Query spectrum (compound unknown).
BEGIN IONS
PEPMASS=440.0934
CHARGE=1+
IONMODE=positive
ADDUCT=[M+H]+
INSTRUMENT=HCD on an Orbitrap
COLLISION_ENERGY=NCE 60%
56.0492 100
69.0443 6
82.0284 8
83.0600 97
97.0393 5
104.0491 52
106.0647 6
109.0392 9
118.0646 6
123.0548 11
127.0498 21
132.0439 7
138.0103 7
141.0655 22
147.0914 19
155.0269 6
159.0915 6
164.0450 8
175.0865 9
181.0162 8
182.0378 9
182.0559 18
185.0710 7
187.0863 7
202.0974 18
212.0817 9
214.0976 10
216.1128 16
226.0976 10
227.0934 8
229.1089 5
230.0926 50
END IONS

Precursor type [M+H]+; M(neutral) = 440.0934 - 1.0073 = 439.0861 Da.
Neutral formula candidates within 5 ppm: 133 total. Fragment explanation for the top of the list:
C19H14FN7O3S -0.4 ppm, 100%
C18H16ClF2N5O4 +0.5 ppm, 100%
C17H16F2N5O5P +0.9 ppm, 100%
C20H20Cl2FN3O3 -1.0 ppm, 100%
C21H18ClN5O2S -1.9 ppm, 100%
Although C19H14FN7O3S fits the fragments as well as C21H18ClN5O2S does, the formula is C21H18ClN5O2S (-1.9 ppm, RDBE 15).
Main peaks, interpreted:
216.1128 C12H14N3O+, loss of C9H5ClN2OS
214.0976 C12H12N3O+, loss of C9H7ClN2OS
147.0914 C9H11N2+, loss of C12H8ClN3O2S
104.0491 C7H6N+, loss of C14H13ClN4O2S
83.0600 C4H7N2+, loss of C17H12ClN3O2S
The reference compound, Cc1c(N=C2SCC(=O)N2N=Cc2ccccc2Cl)c(=O)n(-c2ccccc2)n1C, has the formula C21H18ClN5O2S.
